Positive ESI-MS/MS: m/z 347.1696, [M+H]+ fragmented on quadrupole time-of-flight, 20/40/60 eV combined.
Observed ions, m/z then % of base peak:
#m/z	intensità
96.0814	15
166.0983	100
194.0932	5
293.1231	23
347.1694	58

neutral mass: 346.1617
precursor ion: C15H22F3N4O2+
formula: C15H21F3N4O2
smiles: O=C(Cn1nc2n(c1=O)CCCCC2)N(CC(F)(F)F)C1CCC1
